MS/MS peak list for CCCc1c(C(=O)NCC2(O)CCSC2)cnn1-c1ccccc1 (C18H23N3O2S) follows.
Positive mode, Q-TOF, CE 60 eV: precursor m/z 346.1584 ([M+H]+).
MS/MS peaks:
77.038 (25), 99.027 (19), 104.050 (25), 130.065 (21), 144.078 (21), 145.078 (15), 146.097 (21), 155.061 (17), 156.070 (16), 157.076 (18), 158.090 (18), 169.077 (19), 183.056 (23), 184.064 (100), 197.071 (11), 213.102 (27)
CCS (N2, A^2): 189.3
